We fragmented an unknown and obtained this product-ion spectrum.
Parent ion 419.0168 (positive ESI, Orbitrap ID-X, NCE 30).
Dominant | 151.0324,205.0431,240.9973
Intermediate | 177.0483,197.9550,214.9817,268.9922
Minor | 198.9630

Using [M+H]+, the arithmetic 419.0168 - 1.0073 gives 418.0095 Da for M.
The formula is C17H15BrN4O2S (-0.9 ppm, RDBE 12).
Identify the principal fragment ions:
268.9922 C10H10BrN2O2+, loss of C7H6N2S
240.9973 C9H10BrN2O+, loss of C8H6N2OS
214.9817 C7H8BrN2O+, loss of C10H8N2OS
205.0431 C10H9N2OS+, loss of C7H7BrN2O
197.9550 C7H5BrNO+, loss of C10H11N3OS
177.0483 C9H9N2S+, loss of C8H7BrN2O2
151.0324 C7H7N2S+, loss of C10H9BrN2O2
Candidate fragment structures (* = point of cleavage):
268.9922 *C(C)C(=O)NN=Cc1cc(Br)ccc1O
214.9817 *NN=Cc1cc(Br)ccc1O
205.0431 *C(=O)C(C)Sc1nc2ccccc2[nH]1
197.9550 *N=Cc1cc(Br)ccc1O
Identified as KH7 (C17H15BrN4O2S); SMILES: c12ccccc1nc(SC(C)C(=O)NN=Cc1cc(Br)ccc1O)[nH]2
